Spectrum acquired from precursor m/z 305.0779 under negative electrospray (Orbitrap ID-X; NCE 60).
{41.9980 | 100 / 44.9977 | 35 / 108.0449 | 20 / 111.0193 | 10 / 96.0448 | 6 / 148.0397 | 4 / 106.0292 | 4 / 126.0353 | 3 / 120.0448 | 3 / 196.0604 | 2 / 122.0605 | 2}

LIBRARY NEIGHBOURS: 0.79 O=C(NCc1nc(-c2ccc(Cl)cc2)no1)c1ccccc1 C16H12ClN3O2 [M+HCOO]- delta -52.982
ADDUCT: [M+HCOO]-
CANDIDATE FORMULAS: C10H16ClF3O2 (+2.3 ppm), C8H13ClN6O2 (+3.3 ppm), C8H15F3N2O2S (-3.6 ppm), C10H13FN2O5 (-4.4 ppm); 12 CHNOPSFCl formulas within 5 ppm
FORMULA: C10H13FN2O5
FRAGMENTS: 111.0193 C4H3N2O2-, 41.9980 CNO-
DIAGNOSTIC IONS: 41.9980 = cyanate
CLASS: Nucleosides, nucleotides, and analogues > Pyrimidine nucleosides > Pyrimidine 2-deoxyribonucleosides
SMILES: CC1(F)C(O)C(CO)OC1n1ccc(=O)[nH]c1=O
